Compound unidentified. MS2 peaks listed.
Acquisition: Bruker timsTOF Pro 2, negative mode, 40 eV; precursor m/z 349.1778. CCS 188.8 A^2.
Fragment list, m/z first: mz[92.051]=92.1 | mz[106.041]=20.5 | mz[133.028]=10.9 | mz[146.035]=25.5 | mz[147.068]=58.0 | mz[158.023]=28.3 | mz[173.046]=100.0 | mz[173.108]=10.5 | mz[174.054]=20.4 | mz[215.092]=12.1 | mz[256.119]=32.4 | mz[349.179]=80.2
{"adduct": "[M-H]-", "formula": "C19H22N6O", "groups": "amide, aniline nitrogen, benzene ring, piperidine, pyrazole", "smiles": "c1(NC2CCCN(C(=O)c3c[nH]nc3-c3cnn(C)c3)C2)ccccc1"}
